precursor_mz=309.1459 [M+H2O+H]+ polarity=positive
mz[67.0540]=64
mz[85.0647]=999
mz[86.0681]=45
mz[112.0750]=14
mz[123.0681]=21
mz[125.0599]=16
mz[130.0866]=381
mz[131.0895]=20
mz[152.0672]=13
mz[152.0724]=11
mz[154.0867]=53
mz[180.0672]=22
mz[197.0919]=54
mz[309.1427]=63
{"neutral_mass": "290.1267", "formula": "C15H18N2O4", "fragments": "85.0647 C5H9O+, 67.0540 C5H7+", "smiles": "COc1ccc(-c2noc(C3CCCCO3)n2)cc1OC", "name": "3-(3,4-dimethoxyphenyl)-5-(oxan-2-yl)-1,2,4-oxadiazole", "instrument": "Bruker timsTOF Pro 2", "collision_energy": "stepped 20/40/60 eV", "ccs": "169.7"}
